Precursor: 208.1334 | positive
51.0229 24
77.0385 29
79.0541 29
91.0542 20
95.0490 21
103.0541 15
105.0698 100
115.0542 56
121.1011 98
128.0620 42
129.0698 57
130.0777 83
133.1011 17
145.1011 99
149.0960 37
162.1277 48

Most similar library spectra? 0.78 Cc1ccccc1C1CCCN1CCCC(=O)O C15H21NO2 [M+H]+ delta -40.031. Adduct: [M+H]+. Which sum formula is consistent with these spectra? C12H17NO2. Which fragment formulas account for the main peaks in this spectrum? 145.1011 C11H13+, 130.0777 C10H10+, 129.0698 C10H9+, 121.1011 C9H13+, 105.0698 C8H9+. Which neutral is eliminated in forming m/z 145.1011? CH5NO2. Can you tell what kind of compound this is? Organic acids and derivatives / Carboxylic acids and derivatives. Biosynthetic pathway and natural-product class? Amino acids and Peptides / Small peptides. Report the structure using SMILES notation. c1(C)cc(C)c(CC(N)C(=O)O)c(C)c1. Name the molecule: 2-Amino-3-(2,4,6-trimethylphenyl)propanoic acid. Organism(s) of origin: Mus musculus. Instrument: Orbitrap ID-X, MSn scans merged into one pseudo-MS2. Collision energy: NCE 15/20/40/60 merged.
